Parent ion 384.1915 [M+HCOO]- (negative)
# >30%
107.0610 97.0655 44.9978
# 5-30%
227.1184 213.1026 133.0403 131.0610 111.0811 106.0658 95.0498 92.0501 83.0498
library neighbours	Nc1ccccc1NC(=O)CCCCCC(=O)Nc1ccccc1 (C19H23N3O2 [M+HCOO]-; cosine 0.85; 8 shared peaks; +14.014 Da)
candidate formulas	C18H24F3N3 (+3.1 ppm), C20H25N3O2 (-4.1 ppm), C8H22F5N9 (+4.3 ppm), C12H27ClFN7O (-4.9 ppm); 16 CHNOPSFCl formulas within 5 ppm
formula	C20H25N3O2
fragments	133.0403 C7H5N2O-; 107.0610 C6H7N2-; 97.0655 C6H9O-
instrument	Orbitrap ID-X
collision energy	60% (normalized)
